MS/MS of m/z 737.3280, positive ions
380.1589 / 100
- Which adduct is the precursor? [2M+Na]+
- Predicted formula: C19H23N3O4
- Instrument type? Bruker timsTOF Pro 2
- Collision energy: stepped 20/40/60 eV
- CCS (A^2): 275.8
